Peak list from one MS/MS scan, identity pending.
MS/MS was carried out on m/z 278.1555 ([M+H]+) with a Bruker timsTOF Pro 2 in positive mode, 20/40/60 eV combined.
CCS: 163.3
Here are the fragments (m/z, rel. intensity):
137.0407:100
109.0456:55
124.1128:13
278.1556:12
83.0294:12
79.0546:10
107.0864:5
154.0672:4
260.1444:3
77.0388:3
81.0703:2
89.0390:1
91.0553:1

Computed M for [M+H]+: 278.1555 - 1.0073 = 277.1482
11 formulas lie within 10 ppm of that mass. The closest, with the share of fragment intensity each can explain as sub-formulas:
C16H20FNO2 +1.5 ppm, 100%
C11H21ClFN5 +4.6 ppm, 68%
C19H19NO +5.6 ppm, 68%
C9H17F2N7O +7.1 ppm, 52%
Anyone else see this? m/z 109.0456 fits C7H6F+ from C16H20FNO2 but nothing from C19H19NO.
The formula C16H20FNO2 best accounts for the observed fragments, at +1.5 ppm and RDBE 7.
Fragment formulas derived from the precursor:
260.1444 C16H19FNO+, loss of water (H2O)
154.0672 C8H9FNO+, loss of C8H12O
137.0407 C8H6FO+, loss of C8H15NO
124.1128 C8H14N+, loss of C8H7FO2
109.0456 C7H6F+, loss of C9H15NO2; fluorobenzyl
79.0546 C6H7+, loss of C10H14FNO2
77.0388 C6H5+, loss of C10H16FNO2; phenyl
Fragmentation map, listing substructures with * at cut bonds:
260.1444 *CC1C2CCC(C2)C1NC(=O)c1ccc(F)cc1C
154.0672 *NC(=O)c1ccc(F)cc1C
137.0407 *C(=O)c1ccc(F)cc1C
124.1128 *CC1C2CCC(C2)C1N*
Structure: Cc1cc(F)ccc1C(=O)NC1C2CCC(C2)C1CO (C16H20FNO2).
